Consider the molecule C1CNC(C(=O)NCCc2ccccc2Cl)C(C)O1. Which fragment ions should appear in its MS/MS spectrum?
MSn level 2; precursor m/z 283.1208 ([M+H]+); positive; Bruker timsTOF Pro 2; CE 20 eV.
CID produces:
82.0664 = 24
100.0766 = 999
139.0318 = 50
156.0582 = 205
212.0852 = 20
283.1214 = 429
CCS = 160.1
